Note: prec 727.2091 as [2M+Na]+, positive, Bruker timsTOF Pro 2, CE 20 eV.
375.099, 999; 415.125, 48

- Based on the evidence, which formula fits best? C16H20N2O5S
